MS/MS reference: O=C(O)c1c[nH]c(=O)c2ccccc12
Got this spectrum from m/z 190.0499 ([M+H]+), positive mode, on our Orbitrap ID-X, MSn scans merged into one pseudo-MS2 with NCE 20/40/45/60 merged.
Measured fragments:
{"mass_to_charge": [75.023, 89.038, 116.049, 128.049, 144.044, 162.055, 172.039, 190.050],
 "i": [20.3, 86.7, 43.8, 49.2, 22.5, 30.7, 89.9, 100.0],
 "ann": ["", "", "C8H6N+", "C9H6N+", "C9H6NO+", "C9H8NO2+", "C10H6NO2+", "C10H8NO3+"]}
